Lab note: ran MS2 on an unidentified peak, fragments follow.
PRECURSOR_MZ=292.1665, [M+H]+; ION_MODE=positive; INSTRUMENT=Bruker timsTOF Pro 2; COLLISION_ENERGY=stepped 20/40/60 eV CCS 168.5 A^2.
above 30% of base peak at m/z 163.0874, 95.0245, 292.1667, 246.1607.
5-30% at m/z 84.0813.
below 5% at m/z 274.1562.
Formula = C15H21N3O3
Smiles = O=C(O)C1CCCCN1C(=O)c1ccn(C2CCCC2)n1
